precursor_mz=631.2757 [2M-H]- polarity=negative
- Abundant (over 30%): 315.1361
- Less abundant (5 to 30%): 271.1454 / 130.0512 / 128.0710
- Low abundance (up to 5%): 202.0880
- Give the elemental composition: C17H20N2O4
- How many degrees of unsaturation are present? 9
- Propose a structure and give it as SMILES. c1cc(C)c2[nH]cc(CCC(=O)N3CCOCC3C(=O)O)c2c1
- Instrument: Bruker timsTOF Pro 2
- Energy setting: 20/40/60 eV combined
- CCS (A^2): 235.7
